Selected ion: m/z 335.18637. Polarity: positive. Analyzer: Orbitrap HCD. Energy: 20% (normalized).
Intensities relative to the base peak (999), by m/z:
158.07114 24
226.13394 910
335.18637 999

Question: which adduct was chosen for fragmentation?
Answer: [M+H]+
Question: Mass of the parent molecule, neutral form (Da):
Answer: 334.1794
Question: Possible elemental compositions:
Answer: C10H20F2N10O (+0.4 ppm), C20H30S2 (+0.6 ppm), C20H22N4O (-0.8 ppm), C14H27ClF4N2 (-2.4 ppm), C17H31FOS2 (-2.8 ppm); 16 CHNOPSFCl formulas within 5 ppm
Question: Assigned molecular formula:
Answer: C20H22N4O
Question: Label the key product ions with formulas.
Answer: 226.13394 C14H16N3+
Question: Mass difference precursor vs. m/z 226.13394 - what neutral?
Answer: C6H7NO
Question: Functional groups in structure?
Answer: benzene ring; pyridine; piperidine; pyrimidine
Question: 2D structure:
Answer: Cc1cccnc1OCC1CCN(c2ncnc3ccccc23)CC1
Question: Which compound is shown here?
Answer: 4-(4-{[(3-methylpyridin-2-yl)oxy]methyl}piperidin-1-yl)quinazoline
